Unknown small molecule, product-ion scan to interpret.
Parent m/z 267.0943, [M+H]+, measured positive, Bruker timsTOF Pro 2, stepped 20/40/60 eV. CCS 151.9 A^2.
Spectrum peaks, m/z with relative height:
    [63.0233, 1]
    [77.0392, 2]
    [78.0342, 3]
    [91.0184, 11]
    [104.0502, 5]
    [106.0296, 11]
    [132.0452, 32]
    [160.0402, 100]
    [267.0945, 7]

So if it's [M+H]+, the molecule itself is 267.0943 - 1.0073 = 266.0870 Da.
formula_candidates=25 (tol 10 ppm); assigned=C13H12F2N2O2; error=+1.3 ppm; rdbe=8
Can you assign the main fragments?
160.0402 C9H6NO2+, loss of C4H7F2N
104.0502 C4H7FNO+, loss of C9H6FNO
Assign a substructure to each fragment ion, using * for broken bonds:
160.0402 *C(=O)c1cccc2oc(C)nc12
Our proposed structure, c1ccc2oc(C)nc2c1C(=O)N1CC(F)C(F)C1, matches the formula C13H12F2N2O2.
